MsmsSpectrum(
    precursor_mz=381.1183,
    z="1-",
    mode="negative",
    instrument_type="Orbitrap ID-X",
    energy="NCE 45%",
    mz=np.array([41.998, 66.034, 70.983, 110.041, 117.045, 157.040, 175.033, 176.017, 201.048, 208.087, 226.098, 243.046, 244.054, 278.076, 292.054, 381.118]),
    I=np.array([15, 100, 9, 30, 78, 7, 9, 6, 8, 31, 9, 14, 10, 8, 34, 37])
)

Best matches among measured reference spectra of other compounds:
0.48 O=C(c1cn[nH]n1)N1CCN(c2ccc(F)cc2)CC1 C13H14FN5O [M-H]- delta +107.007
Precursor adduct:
[M-H]-
What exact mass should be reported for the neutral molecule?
382.1264
Formula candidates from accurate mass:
C12H20F6N4OS (-1.6 ppm), C11H23Cl2F3N6O (-1.8 ppm), C20H19FN4OS (-2.1 ppm), C12H21ClF2N8S (-2.8 ppm); 68 CHNOPSFCl formulas within 5 ppm
Assigned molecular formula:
C20H19FN4OS
Exercise: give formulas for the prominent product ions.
244.054 C12H10N3OS-; 243.046 C12H9N3OS-; 175.033 C9H7N2S-; 157.040 C9H5N2O-; 110.041 C6H5FN-; 66.034 C4H4N-; 41.998 CNO-
Which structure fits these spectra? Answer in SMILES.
O=C(c1csc(Nc2ccccc2)n1)N1CCN(c2ccccc2F)CC1
